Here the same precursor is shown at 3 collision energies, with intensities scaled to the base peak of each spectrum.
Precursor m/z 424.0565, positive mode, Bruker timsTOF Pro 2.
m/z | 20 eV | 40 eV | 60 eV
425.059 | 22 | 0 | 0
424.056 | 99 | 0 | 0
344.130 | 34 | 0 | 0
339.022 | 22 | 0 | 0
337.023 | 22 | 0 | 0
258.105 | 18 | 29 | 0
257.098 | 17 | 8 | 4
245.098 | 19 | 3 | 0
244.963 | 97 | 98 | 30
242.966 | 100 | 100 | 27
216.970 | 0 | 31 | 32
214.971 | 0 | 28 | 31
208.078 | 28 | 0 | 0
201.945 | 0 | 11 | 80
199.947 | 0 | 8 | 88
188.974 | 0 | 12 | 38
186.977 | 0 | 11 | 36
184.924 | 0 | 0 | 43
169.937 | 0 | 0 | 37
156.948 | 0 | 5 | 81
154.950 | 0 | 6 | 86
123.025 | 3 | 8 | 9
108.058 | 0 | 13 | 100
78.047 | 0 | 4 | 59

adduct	[M+H]+
formula	C19H19BrFNO4
smiles	COc1cc(C(=O)N2CCOC(c3ccc(F)cc3)C2)cc(OC)c1Br
name	4-(4-bromo-3,5-dimethoxybenzoyl)-2-(4-fluorophenyl)morpholine
